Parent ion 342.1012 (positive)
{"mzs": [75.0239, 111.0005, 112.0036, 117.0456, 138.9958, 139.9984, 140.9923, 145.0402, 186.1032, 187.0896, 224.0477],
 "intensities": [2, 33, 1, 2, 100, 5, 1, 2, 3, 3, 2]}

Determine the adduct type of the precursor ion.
[M+H]+
Candidate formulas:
C16H15N5O2S (-2.1 ppm), C18H16ClN3O2 (+2.4 ppm), C17H16N3O3P (+2.9 ppm), C17H21Cl2NO2 (-3.0 ppm), C13H16ClF4N3O (+6.2 ppm); 79 CHNOPSFCl formulas within 10 ppm
Elemental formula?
C18H16ClN3O2
Note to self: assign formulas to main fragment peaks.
186.1032 C11H12N3+, 138.9958 C7H4ClO+, 111.0005 C6H4Cl+
Structure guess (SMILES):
N#Cc1cccc(NC(=O)CCCNC(=O)c2ccc(Cl)cc2)c1
Instrument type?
Bruker timsTOF Pro 2
Energy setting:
stepped 20/40/60 eV
CCS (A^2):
191.1
